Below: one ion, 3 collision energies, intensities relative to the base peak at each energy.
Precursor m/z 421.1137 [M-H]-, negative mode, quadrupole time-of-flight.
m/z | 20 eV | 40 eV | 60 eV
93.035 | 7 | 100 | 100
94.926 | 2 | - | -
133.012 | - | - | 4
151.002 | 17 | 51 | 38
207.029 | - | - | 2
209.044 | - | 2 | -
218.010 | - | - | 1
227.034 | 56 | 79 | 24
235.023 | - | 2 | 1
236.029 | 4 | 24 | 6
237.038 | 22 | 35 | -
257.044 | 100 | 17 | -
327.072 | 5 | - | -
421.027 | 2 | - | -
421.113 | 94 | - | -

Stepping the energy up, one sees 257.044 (C15H10FOS-) lose its lead to 93.035 (C6H5O-).
1. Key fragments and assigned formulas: 257.044 C15H10FOS-, 237.038 C15H9OS-, 227.034 C14H8FS-, 151.002 C8H4FS-, 93.035 C6H5O-
2. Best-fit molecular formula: C22H19FN4O2S
3. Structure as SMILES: O=C(NCc1nnc2n1CCC2)c1sc2cccc(F)c2c1COc1ccccc1
